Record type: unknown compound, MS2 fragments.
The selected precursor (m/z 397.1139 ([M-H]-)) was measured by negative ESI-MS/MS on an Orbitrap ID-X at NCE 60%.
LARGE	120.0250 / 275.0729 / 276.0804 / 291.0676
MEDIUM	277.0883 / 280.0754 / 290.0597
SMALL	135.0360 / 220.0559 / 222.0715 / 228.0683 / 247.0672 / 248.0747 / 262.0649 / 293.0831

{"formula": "C20H19FN4O2S", "class": "Quinolines and derivatives / Aminoquinolines and derivatives", "groups": "aniline nitrogen; benzene ring; pyridine; pyrazole; aryl fluoride", "smiles": "CC(C)(C)S(=O)(=O)c1ccc2nccc(Nc3n[nH]c4ccc(F)cc34)c2c1"}
